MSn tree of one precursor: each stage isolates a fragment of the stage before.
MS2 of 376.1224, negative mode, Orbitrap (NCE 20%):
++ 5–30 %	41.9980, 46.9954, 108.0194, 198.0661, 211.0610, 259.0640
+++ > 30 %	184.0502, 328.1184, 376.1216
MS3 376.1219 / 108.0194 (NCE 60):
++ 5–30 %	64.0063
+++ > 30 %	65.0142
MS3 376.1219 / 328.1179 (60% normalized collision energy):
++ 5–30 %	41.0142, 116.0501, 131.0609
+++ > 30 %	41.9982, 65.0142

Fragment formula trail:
C20H18N5OS-, minus CH4S gives C19H14N5O-
Q: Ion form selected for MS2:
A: [M-H]-
Q: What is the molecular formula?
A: C20H19N5OS
Q: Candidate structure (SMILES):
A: n1c(SC)c(-c2nc(-c3cccc(C)c3)no2)c(N)n1Cc1ccccc1
